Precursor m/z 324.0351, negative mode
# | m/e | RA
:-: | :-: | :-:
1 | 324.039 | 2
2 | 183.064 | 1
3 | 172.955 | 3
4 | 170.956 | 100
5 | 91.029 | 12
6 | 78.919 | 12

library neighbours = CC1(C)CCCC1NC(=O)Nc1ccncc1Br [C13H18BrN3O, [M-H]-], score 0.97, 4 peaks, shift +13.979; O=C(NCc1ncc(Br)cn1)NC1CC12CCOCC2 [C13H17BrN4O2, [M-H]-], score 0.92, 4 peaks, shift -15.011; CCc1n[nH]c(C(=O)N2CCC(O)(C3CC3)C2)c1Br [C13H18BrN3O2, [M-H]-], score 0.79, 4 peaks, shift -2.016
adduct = [M-H]-
formula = C13H16BrN3O2
precursor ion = C13H15BrN3O2-
diagnostic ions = 78.919 = bromide
groups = urea, pyridine, aryl bromide
smiles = CC1(C)OCC2CC21NC(=O)Nc1ccncc1Br
instrument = Bruker timsTOF Pro 2
collision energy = stepped 20/40/60 eV
ccs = 186.5
